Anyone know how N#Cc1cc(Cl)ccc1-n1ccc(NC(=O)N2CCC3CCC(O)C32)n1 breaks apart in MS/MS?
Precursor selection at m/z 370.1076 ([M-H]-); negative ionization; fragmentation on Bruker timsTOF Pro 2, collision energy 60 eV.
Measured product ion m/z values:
216.0201 48
202.0182 45 C10H5ClN3-
200.0015 100 C10H3ClN3-
175.0059 59 C9H4ClN2-
171.9982 36
165.0315 18
164.0238 75
151.9899 24
151.0054 63
137.0141 17 C9HN2-
124.0756 32 C7H10NO-
93.0331 15 C6H5O-
